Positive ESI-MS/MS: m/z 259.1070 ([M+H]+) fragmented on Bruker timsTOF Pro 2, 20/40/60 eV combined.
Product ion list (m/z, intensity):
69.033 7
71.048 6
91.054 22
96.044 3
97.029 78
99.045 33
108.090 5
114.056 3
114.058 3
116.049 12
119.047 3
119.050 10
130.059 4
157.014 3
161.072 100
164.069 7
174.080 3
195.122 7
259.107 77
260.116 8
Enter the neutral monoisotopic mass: 258.1004. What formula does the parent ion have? C14H15N2O3+. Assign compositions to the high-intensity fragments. 174.080 C10H10N2O+; 161.072 C9H9N2O+; 119.050 C8H7O+; 91.054 C7H7+; 71.048 C4H7O+; 69.033 C4H5O+. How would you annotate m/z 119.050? C8H7O+. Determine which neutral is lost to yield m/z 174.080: C4H5O2. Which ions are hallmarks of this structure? 91.054 = benzyl/tropylium. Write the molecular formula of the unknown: C14H14N2O3. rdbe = 9. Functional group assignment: benzene ring. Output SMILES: c1cc(-c2noc(C3CCOC3)n2)cc2c1OCC2.
